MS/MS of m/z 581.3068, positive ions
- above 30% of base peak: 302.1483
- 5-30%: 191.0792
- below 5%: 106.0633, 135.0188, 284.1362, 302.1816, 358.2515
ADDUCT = [2M+Na]+
NEUTRAL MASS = 279.1583
FORMULA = C14H21N3O3
SMILES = CC(C)(C)n1cc(C(=O)N2CCCCC2C(=O)O)cn1
INSTRUMENT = Bruker timsTOF Pro 2
COLLISION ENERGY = stepped 20/40/60 eV
CCS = 244.9
